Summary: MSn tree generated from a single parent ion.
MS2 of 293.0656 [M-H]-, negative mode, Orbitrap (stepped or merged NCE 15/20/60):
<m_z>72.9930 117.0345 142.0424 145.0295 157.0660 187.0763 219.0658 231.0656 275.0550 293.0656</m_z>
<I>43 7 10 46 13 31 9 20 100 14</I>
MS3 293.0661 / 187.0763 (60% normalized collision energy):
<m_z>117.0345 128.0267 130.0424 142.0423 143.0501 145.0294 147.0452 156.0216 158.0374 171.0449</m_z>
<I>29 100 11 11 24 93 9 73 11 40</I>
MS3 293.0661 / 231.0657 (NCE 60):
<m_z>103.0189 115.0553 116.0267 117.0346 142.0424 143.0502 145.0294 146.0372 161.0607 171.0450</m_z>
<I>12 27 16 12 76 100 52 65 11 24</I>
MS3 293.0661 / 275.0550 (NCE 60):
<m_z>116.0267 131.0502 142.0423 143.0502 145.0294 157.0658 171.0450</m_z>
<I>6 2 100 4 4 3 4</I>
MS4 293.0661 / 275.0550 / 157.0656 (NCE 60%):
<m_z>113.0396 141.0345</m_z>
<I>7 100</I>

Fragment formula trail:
C14H13O7-, minus C2H2O5 gives C12H11O2-
C14H13O7-, minus CH2O3 gives C13H11O4-
C14H13O7-, minus H2O gives C14H11O6-
Q: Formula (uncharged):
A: C14H14O7
Q: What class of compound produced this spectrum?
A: Phenylpropanoids and polyketides > Isocoumarins and derivatives
Q: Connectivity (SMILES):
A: COc1cc(OC)c2c(=O)oc(CC(O)C(=O)O)cc2c1
Q: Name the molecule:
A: 3-(6,8-Dimethoxy-1-oxoisochromen-3-yl)-2-hydroxypropanoic acid
